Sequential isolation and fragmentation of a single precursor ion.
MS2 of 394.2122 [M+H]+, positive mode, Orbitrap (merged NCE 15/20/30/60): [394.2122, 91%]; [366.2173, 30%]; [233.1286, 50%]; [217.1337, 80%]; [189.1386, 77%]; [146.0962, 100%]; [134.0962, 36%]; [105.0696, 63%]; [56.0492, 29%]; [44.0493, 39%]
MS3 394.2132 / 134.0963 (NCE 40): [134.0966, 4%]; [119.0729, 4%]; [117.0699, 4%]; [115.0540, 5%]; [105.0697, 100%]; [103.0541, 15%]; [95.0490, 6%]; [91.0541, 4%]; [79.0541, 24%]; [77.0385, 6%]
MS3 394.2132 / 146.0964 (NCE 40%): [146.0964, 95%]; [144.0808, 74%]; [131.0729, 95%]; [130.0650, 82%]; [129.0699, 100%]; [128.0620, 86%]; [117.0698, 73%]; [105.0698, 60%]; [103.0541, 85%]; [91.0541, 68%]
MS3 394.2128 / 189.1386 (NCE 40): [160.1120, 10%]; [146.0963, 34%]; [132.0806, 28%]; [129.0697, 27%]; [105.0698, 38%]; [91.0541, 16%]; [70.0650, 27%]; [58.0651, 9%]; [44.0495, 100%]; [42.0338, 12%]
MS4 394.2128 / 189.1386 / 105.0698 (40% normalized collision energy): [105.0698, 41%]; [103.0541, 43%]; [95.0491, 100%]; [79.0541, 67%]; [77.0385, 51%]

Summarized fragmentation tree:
C23H28N3O3+, minus C14H16N2O3 gives C9H12N+
C23H28N3O3+, minus C13H16N2O3 gives C10H12N+
C23H28N3O3+, minus C11H11NO3 gives C12H17N2+, minus C4H8N2 gives C8H9+
1. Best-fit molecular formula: C23H27N3O3
2. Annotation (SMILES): O=C1NCCCN(CCC(=O)N2CCOc3ccccc32)C1Cc1ccccc1
